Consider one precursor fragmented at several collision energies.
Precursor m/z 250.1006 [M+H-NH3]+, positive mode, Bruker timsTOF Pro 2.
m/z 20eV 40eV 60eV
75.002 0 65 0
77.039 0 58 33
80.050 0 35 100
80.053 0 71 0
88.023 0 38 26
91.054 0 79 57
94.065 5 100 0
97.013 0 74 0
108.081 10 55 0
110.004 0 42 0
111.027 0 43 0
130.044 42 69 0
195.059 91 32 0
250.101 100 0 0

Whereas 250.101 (C12H16N3OS+) is the most intense fragment under gentle conditions, 80.050 (C5H6N+) prevails under harsh ones.
Best-fit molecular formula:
C12H18N4OS
Structure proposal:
CCc1nsc(NC2CCC(=O)NC2C2CC2)n1
